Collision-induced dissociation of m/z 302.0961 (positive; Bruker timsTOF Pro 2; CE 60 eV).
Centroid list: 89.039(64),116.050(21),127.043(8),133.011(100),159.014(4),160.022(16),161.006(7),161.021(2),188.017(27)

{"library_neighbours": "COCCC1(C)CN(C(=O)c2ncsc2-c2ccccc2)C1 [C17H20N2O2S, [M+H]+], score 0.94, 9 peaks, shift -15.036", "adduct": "[M+H]+", "candidate_formulas": "C10H18F2NO5P (-0.8 ppm), C15H15N3O2S (+1.1 ppm), C10H15F4N3OS (+5.4 ppm), C9H20ClN3O4S (+8.4 ppm); 44 CHNOPSFCl formulas within 10 ppm", "formula": "C15H15N3O2S", "smiles": "NC(=O)CC1CN(C(=O)c2ncsc2-c2ccccc2)C1", "name": "2-[1-(5-phenyl-1,3-thiazole-4-carbonyl)azetidin-3-yl]acetamide"}
